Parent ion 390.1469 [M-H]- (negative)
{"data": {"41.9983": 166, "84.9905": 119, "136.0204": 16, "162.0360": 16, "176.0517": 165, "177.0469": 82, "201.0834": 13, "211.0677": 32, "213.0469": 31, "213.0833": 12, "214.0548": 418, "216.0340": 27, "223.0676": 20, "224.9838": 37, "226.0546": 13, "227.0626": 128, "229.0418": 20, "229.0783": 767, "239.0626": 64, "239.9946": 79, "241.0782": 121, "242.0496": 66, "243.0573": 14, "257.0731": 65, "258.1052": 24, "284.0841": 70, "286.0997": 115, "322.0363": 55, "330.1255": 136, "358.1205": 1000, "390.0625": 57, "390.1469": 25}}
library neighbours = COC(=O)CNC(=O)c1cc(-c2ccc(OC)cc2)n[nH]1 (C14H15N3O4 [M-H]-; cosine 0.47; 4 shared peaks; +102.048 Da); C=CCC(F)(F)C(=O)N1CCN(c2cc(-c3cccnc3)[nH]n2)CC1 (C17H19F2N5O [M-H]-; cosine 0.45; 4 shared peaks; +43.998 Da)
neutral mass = 391.1543
formula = C19H22FN3O5
rdbe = 10
name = METHYL 4-{[1-(ETHOXYCARBONYL)PIPERIDIN-4-YL]AMINO}-6-FLUORO-2-OXO-1,2-DIHYDROQUINOLINE-3-CARBOXYLATE
smiles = CCOC(=O)N1CCC(Nc2c(C(=O)OC)c(=O)[nH]c3ccc(F)cc23)CC1
instrument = Orbitrap ID-X, MSn scans merged into one pseudo-MS2
collision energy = merged NCE 20/30/40/60
